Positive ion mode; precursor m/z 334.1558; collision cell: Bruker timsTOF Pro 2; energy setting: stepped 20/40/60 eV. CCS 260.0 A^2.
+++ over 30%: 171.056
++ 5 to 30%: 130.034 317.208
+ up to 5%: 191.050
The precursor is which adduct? [M+H]+
Determine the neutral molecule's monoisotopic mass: 333.1477
What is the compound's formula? C20H19N3O2
Please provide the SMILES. O=C(c1ccccc1-n1cccn1)N1CCOC(c2ccccc2)C1
